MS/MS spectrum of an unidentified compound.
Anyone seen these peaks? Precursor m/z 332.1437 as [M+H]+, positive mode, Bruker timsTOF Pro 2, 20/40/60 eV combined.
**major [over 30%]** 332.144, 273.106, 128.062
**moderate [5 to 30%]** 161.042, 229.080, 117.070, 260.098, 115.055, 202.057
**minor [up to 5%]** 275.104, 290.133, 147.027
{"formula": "C17H21N3O2S", "smiles": "CC(=O)NCCc1ccc(-c2csc(N3CCOCC3)n2)cc1", "name": "N-(2-{4-[2-(morpholin-4-yl)-1,3-thiazol-4-yl]phenyl}ethyl)acetamide"}
